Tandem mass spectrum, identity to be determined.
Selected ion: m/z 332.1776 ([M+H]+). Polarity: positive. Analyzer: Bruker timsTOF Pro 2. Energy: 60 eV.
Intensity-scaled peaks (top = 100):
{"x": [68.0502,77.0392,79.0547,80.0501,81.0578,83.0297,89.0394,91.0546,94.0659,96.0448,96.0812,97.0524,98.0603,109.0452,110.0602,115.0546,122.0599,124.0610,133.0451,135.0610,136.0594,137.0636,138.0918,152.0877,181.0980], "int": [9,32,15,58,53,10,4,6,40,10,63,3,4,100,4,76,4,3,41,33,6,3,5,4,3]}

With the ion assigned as [M+H]+, the free molecule has mass 332.1776 - 1.0073 = 331.1703.
Accurate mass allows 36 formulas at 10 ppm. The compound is C18H22FN3O2 (+2.2 ppm, 9 rings plus double bonds).
Assigned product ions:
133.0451 C9H6F+, loss of C9H17N3O2
115.0546 C9H7+, loss of C9H16FN3O2
109.0452 C7H6F+, loss of C11H17N3O2; fluorobenzyl
96.0812 C6H10N+, loss of C12H13FN2O2
81.0578 C5H7N+, loss of C13H16FN2O2
Pretty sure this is CCC(NC(=O)NC1CC1c1cccc(F)c1)c1c(C)noc1C - formula checks out as C18H22FN3O2.
